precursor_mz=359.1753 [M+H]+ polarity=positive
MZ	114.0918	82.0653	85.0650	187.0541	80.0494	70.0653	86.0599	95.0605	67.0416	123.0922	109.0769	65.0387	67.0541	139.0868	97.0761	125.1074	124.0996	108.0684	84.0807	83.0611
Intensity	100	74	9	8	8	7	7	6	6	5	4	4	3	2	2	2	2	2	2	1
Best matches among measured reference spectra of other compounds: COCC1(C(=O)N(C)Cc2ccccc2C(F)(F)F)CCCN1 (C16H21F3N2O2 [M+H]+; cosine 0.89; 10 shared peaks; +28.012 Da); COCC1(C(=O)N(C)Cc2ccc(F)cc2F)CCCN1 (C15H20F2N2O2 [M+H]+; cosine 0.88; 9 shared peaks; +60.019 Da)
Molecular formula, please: C15H26N4O4S
Which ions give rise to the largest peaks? 114.0918 C6H12NO+; 85.0650 C5H9O+; 82.0653 C5H8N+
Candidate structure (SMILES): CCn1nc(C)c(S(=O)(=O)N2CCCC2(COC)C(=O)NC)c1C
Instrument: Bruker timsTOF Pro 2
Which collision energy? 60 eV
Collision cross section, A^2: 178.8
